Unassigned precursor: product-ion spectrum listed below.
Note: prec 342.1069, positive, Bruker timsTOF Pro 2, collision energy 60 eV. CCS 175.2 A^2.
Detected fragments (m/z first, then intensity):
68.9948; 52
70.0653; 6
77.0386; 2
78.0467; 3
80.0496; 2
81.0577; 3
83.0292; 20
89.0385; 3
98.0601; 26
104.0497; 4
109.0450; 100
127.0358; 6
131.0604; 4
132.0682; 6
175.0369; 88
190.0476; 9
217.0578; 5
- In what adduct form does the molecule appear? [M+H]+
- What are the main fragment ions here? 175.0369 C8H6F3O+, 98.0601 C5H8NO+, 68.9948 CF3+
- Can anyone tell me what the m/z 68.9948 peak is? CF3+
- Can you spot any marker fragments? 77.0386 = phenyl, 70.0653 = pyrrolinium (proline/pyrrolidine immonium)
- Determine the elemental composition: C15H14F3N3O3
- What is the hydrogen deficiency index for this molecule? 9
- Does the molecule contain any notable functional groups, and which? lactam; benzene ring; trifluoromethyl
- Structural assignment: C(F)(F)(F)Oc1ccc(Cc2noc(C3CC(=O)N(C)C3)n2)cc1
